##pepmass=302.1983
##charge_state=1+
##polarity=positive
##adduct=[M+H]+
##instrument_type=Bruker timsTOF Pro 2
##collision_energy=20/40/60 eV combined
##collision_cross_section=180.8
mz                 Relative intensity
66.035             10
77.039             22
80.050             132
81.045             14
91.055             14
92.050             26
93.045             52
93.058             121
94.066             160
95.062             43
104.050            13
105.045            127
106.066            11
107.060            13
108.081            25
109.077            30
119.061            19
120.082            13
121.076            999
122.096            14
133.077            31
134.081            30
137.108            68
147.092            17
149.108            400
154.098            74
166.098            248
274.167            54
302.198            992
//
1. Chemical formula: C16H23N5O
2. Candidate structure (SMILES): COCc1nc(C)cc(NCc2c(C3CCC3)cnn2C)n1
